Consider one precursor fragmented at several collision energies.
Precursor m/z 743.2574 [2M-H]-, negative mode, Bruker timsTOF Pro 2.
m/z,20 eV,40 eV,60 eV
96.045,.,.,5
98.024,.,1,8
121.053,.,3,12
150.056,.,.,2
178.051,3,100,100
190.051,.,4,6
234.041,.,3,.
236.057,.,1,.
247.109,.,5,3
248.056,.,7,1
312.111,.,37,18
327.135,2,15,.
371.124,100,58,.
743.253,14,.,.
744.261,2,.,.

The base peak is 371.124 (C19H19N2O6-) when the collision energy is low and 178.051 (C9H8NO3-) when it is high.
- Major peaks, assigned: 371.124 C19H19N2O6-; 327.135 C18H19N2O4-; 178.051 C9H8NO3-
- Candidate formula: C19H20N2O6
- SMILES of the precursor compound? COc1ccc(C)cc1N1CC(C(=O)NCc2ccc(C(=O)O)o2)CC1=O
